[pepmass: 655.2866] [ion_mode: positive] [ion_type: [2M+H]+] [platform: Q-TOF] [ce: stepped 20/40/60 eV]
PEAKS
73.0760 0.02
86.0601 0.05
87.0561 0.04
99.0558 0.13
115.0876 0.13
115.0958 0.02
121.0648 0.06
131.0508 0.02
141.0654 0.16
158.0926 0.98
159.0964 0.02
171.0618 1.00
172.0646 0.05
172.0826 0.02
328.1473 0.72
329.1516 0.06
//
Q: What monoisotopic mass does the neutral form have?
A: 327.1394
Q: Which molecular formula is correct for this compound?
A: C15H19F2N3O3
Q: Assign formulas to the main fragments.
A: 171.0618 C9H9F2O+; 158.0926 C6H12N3O2+; 141.0654 C6H9N2O2+
Q: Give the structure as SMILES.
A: c1(OC(F)F)ccc(C(C)NC(=O)N2CCNC(=O)CC2)cc1
